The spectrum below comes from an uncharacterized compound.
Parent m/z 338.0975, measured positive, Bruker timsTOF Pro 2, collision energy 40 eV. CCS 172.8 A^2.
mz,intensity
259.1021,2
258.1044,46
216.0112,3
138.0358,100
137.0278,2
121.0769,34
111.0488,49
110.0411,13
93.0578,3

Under [M+H]+, neutral M equals 338.0975 - 1.0073 = 337.0902 Da.
formula_candidates=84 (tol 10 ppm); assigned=C15H16FN3O3S; error=+1.7 ppm; rdbe=9
Observed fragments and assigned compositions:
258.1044 C14H13FN3O+, loss of CH4O2S
138.0358 C7H5FNO+, loss of C8H12N2O2S
110.0411 C6H5FN+, loss of C9H12N2O3S
93.0578 C6H7N+, loss of C9H10FN2O3S
Possible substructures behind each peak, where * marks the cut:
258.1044 *Nc1cc(C(=O)N(C)Cc2ccncc2)ccc1F
138.0358 *Nc1cc(C(*)=O)ccc1F
110.0411 *Nc1cc(*)ccc1F
93.0578 *Cc1ccncc1
Output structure Fc1ccc(C(=O)N(C)Cc2ccncc2)cc1NS(C)(=O)=O, formula C15H16FN3O3S.
